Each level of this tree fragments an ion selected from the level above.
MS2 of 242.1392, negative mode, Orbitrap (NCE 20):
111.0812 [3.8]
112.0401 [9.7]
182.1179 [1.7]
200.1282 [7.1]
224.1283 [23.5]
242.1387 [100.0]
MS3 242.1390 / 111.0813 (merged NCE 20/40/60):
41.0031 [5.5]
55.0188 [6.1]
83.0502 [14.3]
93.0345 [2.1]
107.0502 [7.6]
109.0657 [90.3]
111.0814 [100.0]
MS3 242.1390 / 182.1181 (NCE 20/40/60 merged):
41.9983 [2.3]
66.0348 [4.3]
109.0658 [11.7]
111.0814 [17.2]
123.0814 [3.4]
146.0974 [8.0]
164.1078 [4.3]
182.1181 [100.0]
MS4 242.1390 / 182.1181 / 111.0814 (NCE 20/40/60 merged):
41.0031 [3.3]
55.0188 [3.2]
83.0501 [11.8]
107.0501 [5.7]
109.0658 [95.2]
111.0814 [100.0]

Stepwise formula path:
C12H20NO4-, minus C5H9NO3 gives C7H11O-
C12H20NO4-, minus C2H4O2 gives C10H16NO2-, minus C3H5NO gives C7H11O-
adduct: [M-H]-
formula: C12H21NO4
class: Fatty acids and conjugates
smiles: CC(=O)NC(C)C(=O)CCCCC(C)C(=O)O
